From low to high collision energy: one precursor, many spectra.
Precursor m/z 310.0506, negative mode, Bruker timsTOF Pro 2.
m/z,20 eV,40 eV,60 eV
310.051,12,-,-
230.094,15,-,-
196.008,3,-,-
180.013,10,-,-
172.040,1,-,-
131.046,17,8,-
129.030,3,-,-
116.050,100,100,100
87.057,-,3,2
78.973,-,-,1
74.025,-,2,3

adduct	[M-H]-
fragments	131.046 C4H7N2O3-, 116.050 C8H6N-
formula	C12H13N3O5S
smiles	N#Cc1ccc(CS(=O)(=O)NCC(=O)NCC(=O)O)cc1
